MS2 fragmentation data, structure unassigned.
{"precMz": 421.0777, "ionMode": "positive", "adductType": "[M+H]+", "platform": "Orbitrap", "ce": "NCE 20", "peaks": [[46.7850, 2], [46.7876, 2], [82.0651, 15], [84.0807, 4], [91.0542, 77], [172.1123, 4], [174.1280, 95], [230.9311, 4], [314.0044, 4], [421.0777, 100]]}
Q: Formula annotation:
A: C19H21IN2O
Q: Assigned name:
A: 4-IBP
Q: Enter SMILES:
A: O=C(NC1CCN(Cc2ccccc2)CC1)c1ccc(I)cc1
